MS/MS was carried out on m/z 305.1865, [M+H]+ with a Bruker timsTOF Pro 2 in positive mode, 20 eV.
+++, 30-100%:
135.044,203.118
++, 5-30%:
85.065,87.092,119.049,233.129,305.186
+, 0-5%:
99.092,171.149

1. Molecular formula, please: C17H24N2O3
2. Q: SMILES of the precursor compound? O=C(c1ccccc1COC1CCOCC1)N1CCNCC1
